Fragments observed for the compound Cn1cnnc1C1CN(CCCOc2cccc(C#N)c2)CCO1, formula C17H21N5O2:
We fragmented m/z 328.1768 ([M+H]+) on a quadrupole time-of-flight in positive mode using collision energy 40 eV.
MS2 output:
|ProductMz|I(rel)|ion|
|-----|-----|-----|
|84.0563|20.6|C3H6N3+|
|85.0531|10.3||
|98.0626|15.1|C5H8NO+|
|100.0763|56.4|C5H10NO+|
|110.0718|27.6|C5H8N3+|
|132.0451|48.0|C8H6NO+|
|140.0824|12.8|C6H10N3O+|
|160.0763|16.8|C10H10NO+|
|231.1139|100.0|C13H15N2O2+|
|245.1296|30.3|C14H17N2O2+|
|328.1775|10.3|C17H22N5O2+|
